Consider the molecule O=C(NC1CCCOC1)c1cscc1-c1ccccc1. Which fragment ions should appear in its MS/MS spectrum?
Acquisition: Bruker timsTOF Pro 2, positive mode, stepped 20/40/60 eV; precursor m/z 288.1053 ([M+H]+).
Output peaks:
115.055 67
159.027 22 C10H7S+
187.022 100 C11H7OS+
189.019 6
288.106 26 C16H18NO2S+
Collision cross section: 161.7
